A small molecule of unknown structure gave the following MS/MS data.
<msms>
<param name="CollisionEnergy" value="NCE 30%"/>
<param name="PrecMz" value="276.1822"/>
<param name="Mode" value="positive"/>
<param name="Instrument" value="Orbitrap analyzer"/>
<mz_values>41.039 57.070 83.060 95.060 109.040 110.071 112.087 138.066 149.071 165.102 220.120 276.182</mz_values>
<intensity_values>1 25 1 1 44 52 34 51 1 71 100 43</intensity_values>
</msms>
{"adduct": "[M+H]+", "formula": "C14H21N5O", "smiles": "Cc1c(C(=O)N(C)c2cnn(C)c2)cnn1CC(C)C"}
